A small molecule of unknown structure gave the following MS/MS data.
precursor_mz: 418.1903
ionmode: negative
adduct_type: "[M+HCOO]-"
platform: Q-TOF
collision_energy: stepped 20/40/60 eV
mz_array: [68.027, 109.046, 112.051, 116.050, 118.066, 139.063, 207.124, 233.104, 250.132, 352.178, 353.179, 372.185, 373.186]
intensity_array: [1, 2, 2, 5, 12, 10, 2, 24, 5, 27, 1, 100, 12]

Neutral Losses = CH2O2 (formic acid from the adduct) to 372.185
Formula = C19H24FN5O2
Smiles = CC(C(=O)N1CCC(C(=O)NCCc2ccccc2F)CC1)n1cncn1
